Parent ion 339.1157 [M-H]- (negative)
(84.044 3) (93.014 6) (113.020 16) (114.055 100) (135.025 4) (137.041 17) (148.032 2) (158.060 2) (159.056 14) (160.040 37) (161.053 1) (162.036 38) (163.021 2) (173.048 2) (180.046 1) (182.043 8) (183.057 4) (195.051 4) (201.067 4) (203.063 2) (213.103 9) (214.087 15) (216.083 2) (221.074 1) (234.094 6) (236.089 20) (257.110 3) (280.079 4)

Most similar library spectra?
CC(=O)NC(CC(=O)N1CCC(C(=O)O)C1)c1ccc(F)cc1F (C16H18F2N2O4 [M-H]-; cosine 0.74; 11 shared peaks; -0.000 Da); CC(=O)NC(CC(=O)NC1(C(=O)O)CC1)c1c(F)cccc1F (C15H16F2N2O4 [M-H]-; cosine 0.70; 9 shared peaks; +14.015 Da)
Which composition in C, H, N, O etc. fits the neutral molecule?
C16H18F2N2O4
Write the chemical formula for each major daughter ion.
236.089 C13H12F2NO-, 162.036 C9H5FNO-, 114.055 C5H8NO2-
Identify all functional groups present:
carboxylic acid; amide; benzene ring; pyrrolidine; aryl fluoride
Structure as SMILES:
CC(=O)NC(CC(=O)N1CCC(C(=O)O)C1)c1c(F)cccc1F
Instrument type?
Bruker timsTOF Pro 2
Collision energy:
40 eV
Collision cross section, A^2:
175.8
